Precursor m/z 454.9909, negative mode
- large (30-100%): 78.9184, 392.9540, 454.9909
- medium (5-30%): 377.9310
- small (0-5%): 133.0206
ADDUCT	[M-H]-
FORMULA	C17H15BrClFN4O3
DIAGNOSTIC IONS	78.9184 = bromide
GROUPS	amide, alcohol, aniline nitrogen, benzene ring, imidazole, aryl fluoride, aryl chloride
SMILES	Cn1cnc2c(F)c(Nc3ccc(Br)cc3Cl)c(C(=O)NOCCO)cc21
NAME	Selumetinib
INSTRUMENT	Orbitrap ID-X, MSn scans merged into one pseudo-MS2
COLLISION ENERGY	merged NCE 20/30/40/60
